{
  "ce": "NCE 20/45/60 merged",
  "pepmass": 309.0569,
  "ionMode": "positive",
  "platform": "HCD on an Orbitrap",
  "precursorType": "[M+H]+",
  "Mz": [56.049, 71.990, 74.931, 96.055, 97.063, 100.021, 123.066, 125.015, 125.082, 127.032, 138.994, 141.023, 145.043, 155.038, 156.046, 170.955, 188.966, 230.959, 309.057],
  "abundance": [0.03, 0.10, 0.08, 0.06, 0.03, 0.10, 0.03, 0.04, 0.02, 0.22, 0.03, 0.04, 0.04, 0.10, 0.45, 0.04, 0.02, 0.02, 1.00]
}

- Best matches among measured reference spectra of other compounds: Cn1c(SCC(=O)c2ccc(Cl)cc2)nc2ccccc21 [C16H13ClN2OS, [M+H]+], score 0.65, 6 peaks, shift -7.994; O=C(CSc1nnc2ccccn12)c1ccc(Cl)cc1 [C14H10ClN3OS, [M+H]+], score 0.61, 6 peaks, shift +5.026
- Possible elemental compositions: C15H10F2O5 (0.0 ppm), C13H13ClN4OS (-0.8 ppm), C8H10F2N6O3S (-2.2 ppm), C10H19ClF2O2S2 (+4.3 ppm); 44 CHNOPSFCl formulas within 5 ppm
- Formula: C13H13ClN4OS
- Deduce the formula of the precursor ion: C13H14ClN4OS+
- Fragmentation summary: 156.046 C5H8N4S+, 155.038 C5H7N4S+, 71.990 C2H2NS+
- What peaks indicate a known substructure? 125.015 = chlorobenzyl
- Compute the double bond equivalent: 9
- Elucidated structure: O=C(CSC1=NNC2=NCCCN21)c1ccc(Cl)cc1
